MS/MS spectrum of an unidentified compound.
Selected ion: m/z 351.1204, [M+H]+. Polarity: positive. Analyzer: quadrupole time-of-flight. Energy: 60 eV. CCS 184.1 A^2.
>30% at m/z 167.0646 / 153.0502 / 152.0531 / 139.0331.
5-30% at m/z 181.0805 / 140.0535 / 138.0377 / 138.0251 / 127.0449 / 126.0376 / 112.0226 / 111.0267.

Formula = C17H22N2O2S2
Smiles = CCc1cccc(S(=O)(=O)N(C)C2CCCc3nc(C)sc32)c1
